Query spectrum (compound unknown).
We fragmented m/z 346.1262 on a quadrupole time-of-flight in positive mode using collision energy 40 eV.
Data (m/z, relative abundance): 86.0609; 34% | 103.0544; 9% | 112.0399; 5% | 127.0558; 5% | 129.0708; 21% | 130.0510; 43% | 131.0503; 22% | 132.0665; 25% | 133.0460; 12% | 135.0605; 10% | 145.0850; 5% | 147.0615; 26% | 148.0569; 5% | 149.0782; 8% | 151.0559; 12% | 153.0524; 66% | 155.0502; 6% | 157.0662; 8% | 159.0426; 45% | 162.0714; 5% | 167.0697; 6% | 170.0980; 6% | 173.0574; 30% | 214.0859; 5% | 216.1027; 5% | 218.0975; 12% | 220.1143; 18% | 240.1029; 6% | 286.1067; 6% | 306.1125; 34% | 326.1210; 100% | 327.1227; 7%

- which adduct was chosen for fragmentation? [M+H]+
- MONOISOTOPIC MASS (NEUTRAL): 345.1188
- Parent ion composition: C16H19F3NO4+
- List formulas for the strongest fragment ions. 326.1210 C16H18F2NO4+; 159.0426 C8H6F3+; 130.0510 C5H8NO3+
- Assign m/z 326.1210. C16H18F2NO4+
- Which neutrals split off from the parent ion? FH (hydrogen fluoride) to 326.1210
- MolecularFormula: C16H18F3NO4
- Unsaturation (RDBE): 7
- List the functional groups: carboxylic acid, amide, benzene ring, morpholine, trifluoromethyl
- Structure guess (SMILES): CC(CC(=O)N1CCOC(C(=O)O)C1)c1ccccc1C(F)(F)F
